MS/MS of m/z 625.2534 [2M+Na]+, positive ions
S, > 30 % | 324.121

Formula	C17H19NO4
Instrument	Bruker timsTOF Pro 2
Collision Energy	20 eV
Ccs	249.7
